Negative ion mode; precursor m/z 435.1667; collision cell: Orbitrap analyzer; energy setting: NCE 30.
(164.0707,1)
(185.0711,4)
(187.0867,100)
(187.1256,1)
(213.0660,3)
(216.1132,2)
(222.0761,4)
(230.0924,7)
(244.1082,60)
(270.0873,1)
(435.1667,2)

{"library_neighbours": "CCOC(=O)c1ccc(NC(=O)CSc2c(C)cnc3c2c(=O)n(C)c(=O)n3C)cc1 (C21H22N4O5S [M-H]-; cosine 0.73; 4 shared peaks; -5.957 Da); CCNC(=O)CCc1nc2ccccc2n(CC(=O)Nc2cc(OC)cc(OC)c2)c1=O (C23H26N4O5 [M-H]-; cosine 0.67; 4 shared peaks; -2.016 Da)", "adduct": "[M-H]-", "candidate_formulas": "C22H28O9 (+1.5 ppm), C23H24N4O5 (-1.6 ppm), C16H29F4N2O5P (-2.4 ppm), C14H32N2O11S (+3.0 ppm), C23H29FO5S (+4.6 ppm); 98 CHNOPSFCl formulas within 5 ppm", "formula": "C23H24N4O5", "fragments": "244.1082 C13H14N3O2-, 230.0924 C12H12N3O2-, 213.0660 C12H9N2O2-, 185.0711 C11H9N2O-", "smiles": "c1cccc2nc(CCC(=O)NC)c(=O)n(CC(=O)Nc3cccc(C(=O)OCC)c3)c12", "name": "ETHYL 3-(2-{3-[2-(METHYLCARBAMOYL)ETHYL]-2-OXO-1,2-DIHYDROQUINOXALIN-1-YL}ACETAMIDO)BENZOATE"}
